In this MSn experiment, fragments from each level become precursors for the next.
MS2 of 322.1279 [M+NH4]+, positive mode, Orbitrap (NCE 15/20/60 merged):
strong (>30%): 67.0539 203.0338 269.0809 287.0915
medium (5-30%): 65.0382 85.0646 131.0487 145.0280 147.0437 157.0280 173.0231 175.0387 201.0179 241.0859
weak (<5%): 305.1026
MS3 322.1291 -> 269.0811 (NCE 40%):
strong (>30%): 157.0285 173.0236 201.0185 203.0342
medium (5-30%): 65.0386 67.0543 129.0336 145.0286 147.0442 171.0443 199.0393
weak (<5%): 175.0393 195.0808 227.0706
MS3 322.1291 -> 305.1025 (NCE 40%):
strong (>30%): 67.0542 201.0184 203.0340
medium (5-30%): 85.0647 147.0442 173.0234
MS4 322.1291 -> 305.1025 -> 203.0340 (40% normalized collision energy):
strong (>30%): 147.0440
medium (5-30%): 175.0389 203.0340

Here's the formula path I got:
C16H20NO6+ -(H7NO2)-> C16H13O4+
C16H20NO6+ -(H3N)-> C16H17O6+ -(C5H10O2)-> C11H7O4+
Formula	C16H16O6
Smiles	CC(C)(O)C(O)COc1c2occc2cc2ccc(=O)oc12
Name	Heraclenol
Reported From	Skimmia laureola, Rhadinothamnus rudis, Metrodorea flavida, among others
